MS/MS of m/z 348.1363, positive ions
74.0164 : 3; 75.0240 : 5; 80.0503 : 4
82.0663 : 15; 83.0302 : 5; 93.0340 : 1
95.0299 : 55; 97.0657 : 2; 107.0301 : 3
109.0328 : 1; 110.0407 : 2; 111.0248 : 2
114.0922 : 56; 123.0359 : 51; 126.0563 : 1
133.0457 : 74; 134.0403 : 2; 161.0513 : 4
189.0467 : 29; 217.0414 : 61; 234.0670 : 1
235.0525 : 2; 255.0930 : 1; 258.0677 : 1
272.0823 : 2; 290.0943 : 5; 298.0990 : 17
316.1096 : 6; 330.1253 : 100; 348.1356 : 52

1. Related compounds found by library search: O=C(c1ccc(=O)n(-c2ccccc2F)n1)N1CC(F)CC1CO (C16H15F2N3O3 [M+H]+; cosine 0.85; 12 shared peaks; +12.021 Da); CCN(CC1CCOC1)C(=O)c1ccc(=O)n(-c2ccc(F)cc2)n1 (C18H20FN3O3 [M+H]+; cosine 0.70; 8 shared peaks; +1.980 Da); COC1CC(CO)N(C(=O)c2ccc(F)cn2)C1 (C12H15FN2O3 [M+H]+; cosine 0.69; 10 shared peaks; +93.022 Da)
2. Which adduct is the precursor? [M+H]+
3. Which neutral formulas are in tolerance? C20H17F4N (-2.0 ppm), C14H25ClF3NOS (-2.1 ppm), C17H18FN3O4 (+2.6 ppm), C15H18ClN7O (+8.3 ppm), C11H23ClFN3O6 (+8.9 ppm); 74 CHNOPSFCl formulas within 10 ppm
4. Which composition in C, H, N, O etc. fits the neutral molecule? C17H18FN3O4
5. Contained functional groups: amide, alcohol, methoxy, benzene ring, pyrrolidine, aryl fluoride
6. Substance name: 2-(2-fluorophenyl)-6-[(2S,4S)-2-(hydroxymethyl)-4-methoxypyrrolidine-1-carbonyl]-2,3-dihydropyridazin-3-one
7. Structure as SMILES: COC1CC(CO)N(C(=O)c2ccc(=O)n(-c3ccccc3F)n2)C1
8. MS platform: Bruker timsTOF Pro 2
9. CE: stepped 20/40/60 eV
10. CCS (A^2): 180.1
